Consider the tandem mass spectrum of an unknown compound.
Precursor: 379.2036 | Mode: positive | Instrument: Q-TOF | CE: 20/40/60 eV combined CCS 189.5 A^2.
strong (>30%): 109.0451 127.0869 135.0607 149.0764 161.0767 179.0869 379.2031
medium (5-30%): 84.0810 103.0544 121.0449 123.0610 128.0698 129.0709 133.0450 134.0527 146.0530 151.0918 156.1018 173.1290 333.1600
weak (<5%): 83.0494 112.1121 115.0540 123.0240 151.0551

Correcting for [M+H]+, the parent compound comes out at 379.2036 - 1.0073 = 378.1963 Da.
Exam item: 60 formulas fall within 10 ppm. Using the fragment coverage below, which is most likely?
C13H27FN8O2S +0.4 ppm, 85%
C20H27FN2O4 +2.2 ppm, 98%
C18H24F2N6O -4.3 ppm, 93%
C14H28FN6O3P +4.9 ppm, 92%
C13H24F2N8O3 +6.3 ppm, 92%
best_formula=C20H27FN2O4 ppm_error=+2.2 rdbe=8
Top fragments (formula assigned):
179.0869 C11H12FO+, loss of C9H16N2O3
161.0767 C11H10F+, loss of C9H18N2O4
149.0764 C10H10F+, loss of C10H18N2O4
127.0869 C6H11N2O+, loss of C14H17FO3
109.0451 C7H6F+, loss of C13H22N2O4; fluorobenzyl
Observed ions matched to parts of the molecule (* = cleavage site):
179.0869 *C1(c2cccc(F)c2)CCOCC1
Answer: ethyl 4-[4-(3-fluorophenyl)oxane-4-amido]piperidine-1-carboxylate; C20H27FN2O4; CCOC(=O)N1CCC(NC(=O)C2(c3cccc(F)c3)CCOCC2)CC1
